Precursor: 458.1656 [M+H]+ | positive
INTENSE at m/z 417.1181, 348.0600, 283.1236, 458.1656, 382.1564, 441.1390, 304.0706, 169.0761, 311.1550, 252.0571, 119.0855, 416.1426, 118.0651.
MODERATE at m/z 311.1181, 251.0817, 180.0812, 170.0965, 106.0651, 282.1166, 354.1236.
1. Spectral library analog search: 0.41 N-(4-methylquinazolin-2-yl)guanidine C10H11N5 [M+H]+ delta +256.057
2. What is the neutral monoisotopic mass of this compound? 457.1572
3. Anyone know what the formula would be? C25H23N5O2S
4. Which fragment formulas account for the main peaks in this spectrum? 441.1390 C25H21N4O2S+, 382.1564 C24H20N3O2+, 311.1550 C22H19N2+, 283.1236 C20H15N2+, 169.0761 C11H9N2+
5. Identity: bisindolylmaleimide IX
6. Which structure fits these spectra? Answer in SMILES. c1cccc2c(C3=C(c4cn(C)c5ccccc45)C(=O)NC3=O)cn(CCCSC(=N)N)c12
7. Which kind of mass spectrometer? Orbitrap ID-X, MSn scans merged into one pseudo-MS2
8. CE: NCE 20/30/40/60 merged
